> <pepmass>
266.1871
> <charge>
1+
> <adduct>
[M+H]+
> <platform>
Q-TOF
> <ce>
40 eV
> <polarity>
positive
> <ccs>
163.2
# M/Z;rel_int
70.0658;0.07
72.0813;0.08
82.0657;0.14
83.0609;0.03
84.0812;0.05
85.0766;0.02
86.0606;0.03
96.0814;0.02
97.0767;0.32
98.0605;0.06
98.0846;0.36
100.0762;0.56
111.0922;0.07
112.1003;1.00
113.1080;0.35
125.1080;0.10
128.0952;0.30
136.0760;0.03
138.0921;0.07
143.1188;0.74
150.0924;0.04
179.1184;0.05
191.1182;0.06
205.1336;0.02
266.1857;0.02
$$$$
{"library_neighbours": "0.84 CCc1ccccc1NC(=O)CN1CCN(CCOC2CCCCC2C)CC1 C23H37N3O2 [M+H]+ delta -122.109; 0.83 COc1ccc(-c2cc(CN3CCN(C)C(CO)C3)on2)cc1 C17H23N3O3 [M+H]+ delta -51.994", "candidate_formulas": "C7H23N9S (+0.4 ppm), C14H23N3O2 (+3.0 ppm), C12H28NO3P (-3.2 ppm), C9H24ClN7 (+6.2 ppm); 8 CHNOPSFCl formulas within 10 ppm", "formula": "C14H23N3O2", "groups": "alcohol; tertiary amine; piperazine", "smiles": "CN1CCN(Cc2noc3c2CCCC3)CC1CO"}
